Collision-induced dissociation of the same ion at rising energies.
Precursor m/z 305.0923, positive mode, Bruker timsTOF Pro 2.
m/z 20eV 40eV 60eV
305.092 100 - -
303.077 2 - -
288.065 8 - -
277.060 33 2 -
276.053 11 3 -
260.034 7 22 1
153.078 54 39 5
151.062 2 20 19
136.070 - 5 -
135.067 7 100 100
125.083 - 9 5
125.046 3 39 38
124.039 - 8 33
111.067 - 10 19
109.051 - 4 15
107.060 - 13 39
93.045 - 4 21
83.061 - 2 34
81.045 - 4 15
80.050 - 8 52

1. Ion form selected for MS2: [M+H]+
2. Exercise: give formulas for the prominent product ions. 277.060 C11H10ClN6O+, 276.053 C11H9ClN6O+, 260.034 C11H7ClN5O+, 111.067 C4H7N4+, 109.051 C4H5N4+, 93.045 C5H5N2+
3. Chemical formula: C13H13ClN6O
4. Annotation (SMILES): c1(N)[nH]nc(NCC)c1-c1nc(-c2cccc(Cl)c2)no1
